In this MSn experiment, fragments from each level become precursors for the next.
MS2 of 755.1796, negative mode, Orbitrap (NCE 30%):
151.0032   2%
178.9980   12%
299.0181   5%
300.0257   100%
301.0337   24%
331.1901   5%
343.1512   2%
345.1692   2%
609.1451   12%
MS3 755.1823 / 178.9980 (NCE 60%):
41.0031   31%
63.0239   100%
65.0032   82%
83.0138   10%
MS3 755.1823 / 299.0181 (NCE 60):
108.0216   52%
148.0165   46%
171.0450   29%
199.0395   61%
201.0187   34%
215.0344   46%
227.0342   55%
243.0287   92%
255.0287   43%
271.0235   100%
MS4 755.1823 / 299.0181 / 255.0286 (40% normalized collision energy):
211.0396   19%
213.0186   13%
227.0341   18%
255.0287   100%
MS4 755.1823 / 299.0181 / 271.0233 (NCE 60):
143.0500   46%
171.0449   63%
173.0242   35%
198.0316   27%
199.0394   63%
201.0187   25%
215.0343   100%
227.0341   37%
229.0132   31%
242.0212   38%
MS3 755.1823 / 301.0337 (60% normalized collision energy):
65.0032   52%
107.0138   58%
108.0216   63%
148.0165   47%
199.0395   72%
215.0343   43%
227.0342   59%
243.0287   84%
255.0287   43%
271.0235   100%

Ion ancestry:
C36H35O18-, minus C21H28O11 gives C15H7O7-, minus CO2 gives C14H7O5-
C36H35O18-, minus C21H28O11 gives C15H7O7-, minus CO gives C14H7O6-
C36H35O18-, minus C21H26O11 gives C15H9O7-
adduct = [M-H]-
formula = C36H36O18
smiles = CC1OC(OCC2OC(Oc3c(-c4ccc(O)c(O)c4)oc4cc(O)cc(O)c4c3=O)C(O)C(O)C2OC(=O)C=Cc2ccc(O)cc2)C(O)C(O)C1O
name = Variabiloside E
main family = Rubiaceae
